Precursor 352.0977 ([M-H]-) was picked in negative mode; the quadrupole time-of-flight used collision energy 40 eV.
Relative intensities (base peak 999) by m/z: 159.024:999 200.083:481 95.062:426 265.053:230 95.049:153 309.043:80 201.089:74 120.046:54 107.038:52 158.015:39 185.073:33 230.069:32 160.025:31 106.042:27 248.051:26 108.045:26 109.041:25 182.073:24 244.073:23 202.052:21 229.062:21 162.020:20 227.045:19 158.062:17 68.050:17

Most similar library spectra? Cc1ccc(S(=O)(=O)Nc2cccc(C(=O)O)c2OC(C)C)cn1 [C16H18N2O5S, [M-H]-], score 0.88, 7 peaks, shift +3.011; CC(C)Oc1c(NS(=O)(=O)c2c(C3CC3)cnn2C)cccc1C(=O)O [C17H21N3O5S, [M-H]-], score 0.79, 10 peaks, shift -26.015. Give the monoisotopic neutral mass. 353.1045. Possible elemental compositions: C15H16F5NO3 (-0.2 ppm), C15H19N3O5S (+1.2 ppm), C7H22Cl2FN9S (-8.6 ppm), C12H20F5NO3S (-9.7 ppm), C17H21FNO2PS (+9.9 ppm); 96 CHNOPSFCl formulas within 10 ppm. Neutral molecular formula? C15H19N3O5S. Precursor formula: C15H18N3O5S-. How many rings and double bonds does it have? 8. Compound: 3-(1,4-dimethyl-1H-pyrazole-5-sulfonamido)-2-(propan-2-yloxy)benzoic acid. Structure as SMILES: Cc1cnn(C)c1S(=O)(=O)Nc1cccc(C(=O)O)c1OC(C)C.
